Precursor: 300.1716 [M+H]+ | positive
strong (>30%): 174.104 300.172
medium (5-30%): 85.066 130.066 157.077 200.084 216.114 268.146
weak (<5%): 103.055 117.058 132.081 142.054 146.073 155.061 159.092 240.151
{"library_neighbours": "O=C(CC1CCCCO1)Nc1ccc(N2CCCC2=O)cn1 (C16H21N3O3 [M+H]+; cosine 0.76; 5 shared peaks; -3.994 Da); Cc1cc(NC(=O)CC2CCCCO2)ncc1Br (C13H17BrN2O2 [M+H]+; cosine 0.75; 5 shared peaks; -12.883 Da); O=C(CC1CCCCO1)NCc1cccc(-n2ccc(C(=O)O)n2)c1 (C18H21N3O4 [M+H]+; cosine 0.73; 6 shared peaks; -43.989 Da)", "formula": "C17H21N3O2", "fragments": "268.146 C16H18N3O+; 200.084 C11H10N3O+; 174.104 C10H12N3+; 130.066 C9H8N+; 85.066 C5H9O+", "groups": "methoxy, pyridine", "smiles": "COC1(Cc2nc(-c3nccc4c3CCCC4)no2)CCC1", "instrument": "Bruker timsTOF Pro 2", "collision_energy": "stepped 20/40/60 eV", "ccs": "174.3"}
